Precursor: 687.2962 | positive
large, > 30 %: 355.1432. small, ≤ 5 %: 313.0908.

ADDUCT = [2M+Na]+
FORMULA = C18H21FN2O3
INSTRUMENT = Bruker timsTOF Pro 2
COLLISION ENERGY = 60 eV
CCS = 269.9
